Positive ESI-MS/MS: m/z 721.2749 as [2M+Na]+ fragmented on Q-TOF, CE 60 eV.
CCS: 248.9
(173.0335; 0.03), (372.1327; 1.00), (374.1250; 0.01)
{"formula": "C20H19N3O3", "precursor_ion": "C40H38N6NaO6+", "fragments": "372.1327 C20H19N3NaO3+", "smiles": "Cc1n[nH]c(=O)c(C(=O)NCc2cccc(Oc3ccccc3)c2)c1C"}
